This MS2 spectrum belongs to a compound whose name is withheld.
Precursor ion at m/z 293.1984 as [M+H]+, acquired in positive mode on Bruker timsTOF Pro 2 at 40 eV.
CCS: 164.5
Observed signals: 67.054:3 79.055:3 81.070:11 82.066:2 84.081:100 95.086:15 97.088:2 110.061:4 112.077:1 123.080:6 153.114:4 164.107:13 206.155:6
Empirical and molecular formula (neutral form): C15H24N4O2. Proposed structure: O=C(CC1CCCCC1O)N1CCCC(n2ccnn2)C1.
